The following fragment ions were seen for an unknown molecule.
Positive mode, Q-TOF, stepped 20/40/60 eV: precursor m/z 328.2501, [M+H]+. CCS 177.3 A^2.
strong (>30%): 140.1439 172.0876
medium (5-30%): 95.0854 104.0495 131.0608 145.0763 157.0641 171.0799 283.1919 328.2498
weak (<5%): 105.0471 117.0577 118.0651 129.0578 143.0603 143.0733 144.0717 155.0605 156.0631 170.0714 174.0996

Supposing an [M+H]+ ion, M works out to 328.2501 - 1.0073 = 327.2428 Da.
We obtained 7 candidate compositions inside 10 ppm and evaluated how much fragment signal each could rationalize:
C19H29N5 +1.6 ppm, 94%
C16H30FN5O -1.9 ppm, 31%
C18H34ClN3 -4.0 ppm, 27%
C18H33NO4 +5.7 ppm, 26%
C19H29N5 was retained as the molecular formula: +1.6 ppm, RDBE 8, best fragment agreement.
Explained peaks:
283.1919 C17H23N4+, loss of dimethylamine or ethylamine (C2H7N)
172.0876 C10H10N3+, loss of C9H20N2
171.0799 C10H9N3+, loss of C9H21N2
157.0641 C9H7N3+, loss of C10H23N2
155.0605 C10H7N2+, loss of C9H23N3
140.1439 C9H18N+, loss of C10H12N4
95.0854 C7H11+, loss of C12H19N5
Which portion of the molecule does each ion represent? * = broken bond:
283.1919 *C1(CNCc2cn(C)nc2-c2ccncc2)CCCCC1
172.0876 *Cc1cn(C)nc1-c1ccncc1
171.0799 *Cc1cn(C)nc1-c1ccncc1
157.0641 *c1cn(C)nc1-c1ccncc1
Confirmed: CN(C)C1(CNCc2cn(C)nc2-c2ccncc2)CCCCC1 (C19H29N5).
